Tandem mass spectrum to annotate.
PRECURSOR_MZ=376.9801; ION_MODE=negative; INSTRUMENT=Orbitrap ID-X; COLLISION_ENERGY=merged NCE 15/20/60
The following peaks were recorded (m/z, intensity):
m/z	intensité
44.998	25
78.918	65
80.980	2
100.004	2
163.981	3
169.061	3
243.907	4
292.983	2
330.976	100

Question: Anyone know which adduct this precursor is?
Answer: [M+HCOO]-
Question: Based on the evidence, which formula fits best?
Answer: C11H13BrN2O3S
Question: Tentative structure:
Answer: O=C(NCC(=O)N1CCOCC1)c1csc(Br)c1
